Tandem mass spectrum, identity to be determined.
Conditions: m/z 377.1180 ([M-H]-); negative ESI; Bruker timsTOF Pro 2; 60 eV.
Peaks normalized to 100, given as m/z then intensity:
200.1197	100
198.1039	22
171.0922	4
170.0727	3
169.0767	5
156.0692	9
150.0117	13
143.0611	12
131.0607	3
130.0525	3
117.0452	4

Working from [M-H]-: M = 377.1180 + 1.0073 = 378.1253 Da.
The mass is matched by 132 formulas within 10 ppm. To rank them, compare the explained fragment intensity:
C16H16F2N6O3 +0.2 ppm, 100%
C14H18F4N6S +0.8 ppm, 100%
C18H22N2O5S +0.9 ppm, 100%
C21H19ClN4O +1.4 ppm, 100%
C20H19N4O2P +1.9 ppm, 100%
Coverage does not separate C21H19ClN4O from C16H16F2N6O3; the formula is C21H19ClN4O (+1.4 ppm, RDBE 14).
Annotated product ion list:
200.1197 C12H14N3-, loss of C9H4ClNO
198.1039 C12H12N3-, loss of C9H6ClNO
171.0922 C11H11N2-, loss of C10H7ClN2O
169.0767 C11H9N2-, loss of C10H9ClN2O
156.0692 C10H8N2-, loss of C11H10ClN2O
150.0117 C8H5ClN-, loss of C13H13N3O
143.0611 C9H7N2-, loss of C12H11ClN2O
130.0525 C8H6N2-, loss of C13H12ClN2O
117.0452 C7H5N2-, loss of C14H13ClN2O
The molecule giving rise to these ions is O=C(c1cc2cc(Cl)ccc2[nH]1)N1CCC(c2nc3ccccc3[nH]2)CC1 (C21H19ClN4O).
